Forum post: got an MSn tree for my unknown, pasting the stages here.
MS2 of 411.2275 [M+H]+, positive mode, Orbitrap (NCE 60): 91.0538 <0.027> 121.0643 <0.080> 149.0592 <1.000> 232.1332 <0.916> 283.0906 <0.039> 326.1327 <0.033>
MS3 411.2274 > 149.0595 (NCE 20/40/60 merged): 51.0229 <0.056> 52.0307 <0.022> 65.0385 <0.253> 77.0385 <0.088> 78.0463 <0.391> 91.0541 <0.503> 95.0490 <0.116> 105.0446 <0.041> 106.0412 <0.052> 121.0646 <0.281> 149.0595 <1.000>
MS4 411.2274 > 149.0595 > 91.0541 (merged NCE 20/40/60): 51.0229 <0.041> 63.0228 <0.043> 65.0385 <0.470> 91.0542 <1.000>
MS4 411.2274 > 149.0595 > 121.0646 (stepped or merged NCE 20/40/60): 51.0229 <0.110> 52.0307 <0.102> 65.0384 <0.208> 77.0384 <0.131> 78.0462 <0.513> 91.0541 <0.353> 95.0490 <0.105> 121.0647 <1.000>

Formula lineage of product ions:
C24H31N2O4+ -(C15H22N2O2)-> C9H9O2+ -(C2H2O2)-> C7H7+
C24H31N2O4+ -(C15H22N2O2)-> C9H9O2+ -(CO)-> C8H9O+
{"formula": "C24H30N2O4", "smiles": "COc1ccc(C(=O)N2CCCC2COc2ccc(C(=O)NC(C)C)cc2)c(C)c1", "name": "4-{[1-(4-METHOXY-2-METHYLBENZOYL)PYRROLIDIN-2-YL]METHOXY}-N-(PROPAN-2-YL)BENZAMIDE"}
